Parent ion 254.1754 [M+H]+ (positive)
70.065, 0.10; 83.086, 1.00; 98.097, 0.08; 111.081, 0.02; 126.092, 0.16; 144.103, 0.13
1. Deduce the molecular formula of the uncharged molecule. C14H23NO3
2. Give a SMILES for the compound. CC(CN(C(=O)C1CCCCC1)C1CC1)C(=O)O
3. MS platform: Bruker timsTOF Pro 2
4. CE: 40 eV
5. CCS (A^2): 158.2
